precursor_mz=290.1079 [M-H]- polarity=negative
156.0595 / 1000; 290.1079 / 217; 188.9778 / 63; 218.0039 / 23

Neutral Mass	291.1154
Formula	C13H17N5OS
Fragments	156.0595 C6H10N3S-
Smiles	CC(C)(C)c1nsc(NC(=O)NCc2cccnc2)n1
Instrument	Orbitrap ID-X
Collision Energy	NCE 20%
